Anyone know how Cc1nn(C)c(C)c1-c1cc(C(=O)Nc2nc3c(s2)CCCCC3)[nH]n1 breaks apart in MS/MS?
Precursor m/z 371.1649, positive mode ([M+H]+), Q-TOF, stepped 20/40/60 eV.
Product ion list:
371.166 999 "C18H23N6OS+" | 203.094 793 "C10H11N4O+" | 169.080 255 "C8H13N2S+" | 148.087 202 | 147.091 96 | 353.155 87 "C18H21N6S+" | 132.068 50 | 131.061 35 | 175.092 28 | 77.039 28 | 106.065 24
Collision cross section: 198.9
